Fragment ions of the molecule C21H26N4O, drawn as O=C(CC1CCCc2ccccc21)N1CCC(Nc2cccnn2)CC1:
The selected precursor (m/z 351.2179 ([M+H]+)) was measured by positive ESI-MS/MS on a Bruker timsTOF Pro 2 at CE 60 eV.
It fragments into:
strong (>30%): 91.055 131.086
medium (5-30%): 84.082 96.056 116.062 129.070
weak (<5%): 82.066 115.055 134.072 145.101 162.103
